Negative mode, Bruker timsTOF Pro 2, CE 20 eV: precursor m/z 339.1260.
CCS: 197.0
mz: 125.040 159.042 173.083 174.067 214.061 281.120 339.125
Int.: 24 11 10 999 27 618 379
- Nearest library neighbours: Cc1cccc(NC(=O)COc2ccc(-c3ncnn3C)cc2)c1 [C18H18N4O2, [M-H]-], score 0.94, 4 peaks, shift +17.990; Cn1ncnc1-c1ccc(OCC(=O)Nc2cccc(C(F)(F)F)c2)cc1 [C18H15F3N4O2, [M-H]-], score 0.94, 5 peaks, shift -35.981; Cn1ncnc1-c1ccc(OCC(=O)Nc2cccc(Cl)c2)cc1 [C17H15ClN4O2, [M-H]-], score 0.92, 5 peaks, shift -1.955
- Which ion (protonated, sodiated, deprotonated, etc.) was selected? [M-H]-
- What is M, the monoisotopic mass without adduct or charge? 340.1336
- Possible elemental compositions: C18H17FN4O2 (-0.8 ppm), C8H20F4N6O2S (+8.3 ppm), C13H23F2N2O4P (-9.0 ppm); 58 CHNOPSFCl formulas within 10 ppm
- Which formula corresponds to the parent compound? C18H17FN4O2
- Predicted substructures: amide, benzene ring, aryl fluoride
- Assigned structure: Cc1ccc(NC(=O)COc2ccc(-c3ncnn3C)cc2)cc1F
